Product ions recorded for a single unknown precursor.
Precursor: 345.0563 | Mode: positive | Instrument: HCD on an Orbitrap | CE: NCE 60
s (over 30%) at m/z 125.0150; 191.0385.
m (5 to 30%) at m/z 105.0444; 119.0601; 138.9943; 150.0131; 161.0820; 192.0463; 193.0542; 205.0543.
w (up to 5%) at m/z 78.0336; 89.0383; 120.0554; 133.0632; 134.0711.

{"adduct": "[M+H]+", "formula": "C16H13ClN4OS", "name": "1-(4-chlorophenyl)-2-{[4-methyl-5-(3-pyridinyl)-4H-1,2,4-triazol-3-yl]sulfanyl}ethanone", "smiles": "c1cc(Cl)ccc1C(=O)CSc1nnc(-c2cccnc2)n1C"}
